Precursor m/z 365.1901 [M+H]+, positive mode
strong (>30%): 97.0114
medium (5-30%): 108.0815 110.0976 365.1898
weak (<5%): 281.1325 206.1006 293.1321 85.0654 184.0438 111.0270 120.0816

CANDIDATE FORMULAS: C19H28N2O3S (+2.1 ppm), C14H28F4N2O2S (+5.7 ppm), C18H27F3O4 (-9.1 ppm); 58 CHNOPSFCl formulas within 10 ppm
FORMULA: C19H28N2O3S
FRAGMENTS: 110.0976 C7H12N+; 108.0815 C7H10N+; 97.0114 C5H5S+
SMILES: O=C(COC1CCOCC1)N(Cc1ccsc1)C1CC12CCNCC2
NAME: N-{6-azaspiro[2.5]octan-1-yl}-2-(oxan-4-yloxy)-N-[(thiophen-3-yl)methyl]acetamide
INSTRUMENT: Bruker timsTOF Pro 2
COLLISION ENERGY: 40 eV
CCS: 192.3
